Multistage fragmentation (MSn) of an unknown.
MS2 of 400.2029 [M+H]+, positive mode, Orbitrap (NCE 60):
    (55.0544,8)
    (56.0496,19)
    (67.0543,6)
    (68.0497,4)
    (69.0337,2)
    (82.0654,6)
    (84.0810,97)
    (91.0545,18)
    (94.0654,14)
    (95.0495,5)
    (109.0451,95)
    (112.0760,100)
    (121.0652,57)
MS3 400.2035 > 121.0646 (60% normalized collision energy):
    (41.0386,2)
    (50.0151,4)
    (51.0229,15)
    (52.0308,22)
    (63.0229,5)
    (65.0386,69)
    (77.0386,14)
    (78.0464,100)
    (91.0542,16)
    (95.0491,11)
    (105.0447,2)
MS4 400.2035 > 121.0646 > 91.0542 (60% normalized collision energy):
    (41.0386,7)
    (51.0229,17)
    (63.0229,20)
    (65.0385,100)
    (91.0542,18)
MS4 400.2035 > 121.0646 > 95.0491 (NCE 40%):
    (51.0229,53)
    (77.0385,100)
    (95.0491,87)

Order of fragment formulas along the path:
C22H27FN3O3+ -(C14H18FN3O2)-> C8H9O+ -(CH2O)-> C7H7+
C22H27FN3O3+ -(C14H18FN3O2)-> C8H9O+ -(C2H2)-> C6H7O+
formula: C22H26FN3O3
smiles: COc1cccc(CNC(=O)N2CCC(C(=O)NCc3ccc(F)cc3)CC2)c1
